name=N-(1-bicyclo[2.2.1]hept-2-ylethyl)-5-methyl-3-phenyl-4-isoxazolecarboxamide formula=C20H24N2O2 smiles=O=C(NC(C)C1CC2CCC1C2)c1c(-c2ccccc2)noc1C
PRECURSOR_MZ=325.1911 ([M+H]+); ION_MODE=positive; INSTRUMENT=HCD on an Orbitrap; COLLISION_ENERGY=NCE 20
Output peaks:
67.054: 0.029; 81.070: 0.134; 123.117: 0.114; 144.044: 0.150; 186.055: 0.249; 203.081: 0.462; 325.191: 1.000
